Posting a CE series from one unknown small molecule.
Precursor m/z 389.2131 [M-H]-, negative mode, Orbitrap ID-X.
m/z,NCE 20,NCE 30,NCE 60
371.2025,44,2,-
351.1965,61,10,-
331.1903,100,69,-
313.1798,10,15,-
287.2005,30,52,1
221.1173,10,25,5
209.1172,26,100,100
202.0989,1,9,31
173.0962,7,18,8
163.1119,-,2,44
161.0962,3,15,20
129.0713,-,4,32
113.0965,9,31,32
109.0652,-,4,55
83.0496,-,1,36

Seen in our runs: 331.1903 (C20H27O4-) tops the low-energy scan, 209.1172 (C12H17O3-) tops the high-energy scan.
Main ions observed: 371.2025 C20H29F2O4-; 351.1965 C20H28FO4-; 331.1903 C20H27O4-; 313.1798 C20H25O3-; 221.1173 C13H17O3-; 209.1172 C12H17O3-; 202.0989 C13H14O2-; 173.0962 C12H13O-. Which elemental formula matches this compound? C20H32F2O5. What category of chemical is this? Fatty Acyls / Eicosanoids. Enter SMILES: CCCCC(F)(F)C(=O)CCC1C(O)CC(=O)C1CCCCCCC(=O)O. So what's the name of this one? Prostan-1-oic acid, 16,16-difluoro-11-hydroxy-9,15-dioxo-, (11alpha)-.
